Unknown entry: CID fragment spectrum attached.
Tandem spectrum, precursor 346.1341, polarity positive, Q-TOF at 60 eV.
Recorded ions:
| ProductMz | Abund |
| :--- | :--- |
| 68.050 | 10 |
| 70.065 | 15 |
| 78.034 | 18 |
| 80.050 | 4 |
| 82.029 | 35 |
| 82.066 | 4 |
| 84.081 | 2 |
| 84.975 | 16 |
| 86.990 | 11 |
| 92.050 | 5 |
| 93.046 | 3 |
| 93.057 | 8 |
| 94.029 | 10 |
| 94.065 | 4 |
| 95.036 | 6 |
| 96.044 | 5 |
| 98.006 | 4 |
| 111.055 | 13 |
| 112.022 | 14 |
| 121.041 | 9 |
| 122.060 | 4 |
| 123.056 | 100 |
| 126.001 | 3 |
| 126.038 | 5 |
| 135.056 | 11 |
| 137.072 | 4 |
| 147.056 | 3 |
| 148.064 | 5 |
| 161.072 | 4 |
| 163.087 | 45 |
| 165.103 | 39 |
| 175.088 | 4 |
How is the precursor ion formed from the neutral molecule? [M+H]+. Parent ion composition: C16H20N5O2S+. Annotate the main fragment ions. 165.103 C9H13N2O+, 163.087 C9H11N2O+, 123.056 C6H7N2O+, 82.029 C4H4NO+, 78.034 C5H4N+. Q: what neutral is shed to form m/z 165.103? C7H7N3OS. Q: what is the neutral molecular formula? C16H19N5O2S. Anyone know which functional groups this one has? amide; pyridine; pyrrolidine. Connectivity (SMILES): O=C(c1csnn1)N1CCC(Oc2cccnc2N2CCCC2)C1.
